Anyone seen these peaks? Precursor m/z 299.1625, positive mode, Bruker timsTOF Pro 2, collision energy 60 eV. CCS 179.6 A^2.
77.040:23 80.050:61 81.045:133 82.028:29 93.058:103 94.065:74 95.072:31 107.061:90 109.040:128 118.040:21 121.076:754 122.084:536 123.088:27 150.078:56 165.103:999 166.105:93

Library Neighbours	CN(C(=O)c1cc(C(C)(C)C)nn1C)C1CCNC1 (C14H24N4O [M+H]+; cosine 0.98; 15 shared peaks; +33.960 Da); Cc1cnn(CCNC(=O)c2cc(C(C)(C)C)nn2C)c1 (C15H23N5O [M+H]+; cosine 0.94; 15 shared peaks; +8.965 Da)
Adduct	[M+H]+
Formula	C15H18N6O
Precursor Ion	C15H19N6O+
Fragments	165.103 C9H13N2O+; 122.084 C7H10N2+; 121.076 C7H9N2+
Smiles	c1(C(=O)Nc2ccnc3ccnn23)cc(C(C)(C)C)nn1C
